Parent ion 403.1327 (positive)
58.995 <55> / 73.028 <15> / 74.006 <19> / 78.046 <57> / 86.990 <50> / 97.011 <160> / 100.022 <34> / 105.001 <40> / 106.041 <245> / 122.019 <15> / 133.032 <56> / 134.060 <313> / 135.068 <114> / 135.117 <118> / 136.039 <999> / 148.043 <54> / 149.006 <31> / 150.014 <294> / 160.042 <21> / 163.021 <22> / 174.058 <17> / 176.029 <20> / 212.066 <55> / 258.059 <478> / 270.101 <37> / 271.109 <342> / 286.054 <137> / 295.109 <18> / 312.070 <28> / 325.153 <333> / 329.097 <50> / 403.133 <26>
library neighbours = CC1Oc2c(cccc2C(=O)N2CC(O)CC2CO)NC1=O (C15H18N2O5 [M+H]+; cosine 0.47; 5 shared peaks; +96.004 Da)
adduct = [M+H]+
formula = C20H22N2O5S
fragments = 271.109 C15H15N2O3+, 258.059 C14H12NO2S+, 136.039 C7H6NO2+
smiles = CCOC(=O)C1CSC(Cc2ccc(OCc3ccc([N+](=O)[O-])cc3)cc2)N1
instrument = Orbitrap ID-X
collision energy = NCE 30%
